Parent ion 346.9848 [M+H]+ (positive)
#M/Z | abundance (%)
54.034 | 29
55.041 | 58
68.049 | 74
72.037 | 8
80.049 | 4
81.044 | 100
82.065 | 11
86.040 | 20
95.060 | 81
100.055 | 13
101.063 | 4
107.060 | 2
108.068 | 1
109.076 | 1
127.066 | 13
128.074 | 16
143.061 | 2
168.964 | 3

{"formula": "C12H12BrFN2O2S", "fragments": "128.074 C6H9FN2+; 95.060 C5H7N2+; 81.044 C4H5N2+", "groups": "sulfone; benzene ring; pyrazole; aryl bromide", "smiles": "c1(Br)ccccc1S(=O)(=O)Cc1cnn(CCF)c1", "instrument": "Orbitrap ID-X", "collision_energy": "60% (normalized)"}
